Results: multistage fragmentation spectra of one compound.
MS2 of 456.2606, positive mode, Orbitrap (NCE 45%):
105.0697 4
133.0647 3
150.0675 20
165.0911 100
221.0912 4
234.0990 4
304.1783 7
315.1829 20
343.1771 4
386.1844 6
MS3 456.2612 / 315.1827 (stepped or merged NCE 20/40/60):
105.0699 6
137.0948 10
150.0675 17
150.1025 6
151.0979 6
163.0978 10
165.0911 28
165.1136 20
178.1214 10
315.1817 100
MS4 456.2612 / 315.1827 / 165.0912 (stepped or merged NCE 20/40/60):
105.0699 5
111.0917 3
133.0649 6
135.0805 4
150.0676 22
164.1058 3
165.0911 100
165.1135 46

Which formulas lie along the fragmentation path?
C24H34N5O4+, minus C7H11NO2 gives C17H23N4O2+, minus C7H10N4 gives C10H13O2+
Q: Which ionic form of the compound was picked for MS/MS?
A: [M]+
Q: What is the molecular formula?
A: C24H34N5O4+
Q: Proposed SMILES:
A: COc1ccc(CC[N+]2=C3N=C4C(C(=O)N(CCC(C)C)C(=O)N4C)N3CCC2)cc1OC
